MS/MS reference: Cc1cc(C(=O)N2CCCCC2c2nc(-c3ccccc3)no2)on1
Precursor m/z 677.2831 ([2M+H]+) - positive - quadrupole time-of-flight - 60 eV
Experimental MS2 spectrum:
ABUNDANT, 30-100%:
193.097 [C10H13N2O2+]
LESS ABUNDANT, 5-30%:
110.024 [C5H4NO2+]	82.029 [C4H4NO+]
LOW ABUNDANCE, 0-5%:
84.081 [C5H10N+]
